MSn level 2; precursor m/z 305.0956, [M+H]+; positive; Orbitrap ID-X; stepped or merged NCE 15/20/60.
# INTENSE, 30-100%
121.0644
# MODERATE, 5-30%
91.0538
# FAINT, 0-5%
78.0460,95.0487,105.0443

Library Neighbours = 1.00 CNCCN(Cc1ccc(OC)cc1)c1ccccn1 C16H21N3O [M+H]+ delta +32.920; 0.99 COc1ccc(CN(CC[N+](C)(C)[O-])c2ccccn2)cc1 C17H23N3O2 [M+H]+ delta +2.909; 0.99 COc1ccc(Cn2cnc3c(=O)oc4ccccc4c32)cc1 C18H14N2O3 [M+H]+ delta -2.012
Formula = C15H16N2O3S
Diagnostic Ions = 121.0644 = methoxybenzyl, 91.0538 = benzyl/tropylium
Groups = amide; methoxy; thioether; benzene ring; furan
Smiles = c1cc(OC)ccc1CSCC(=O)NN=Cc1ccco1
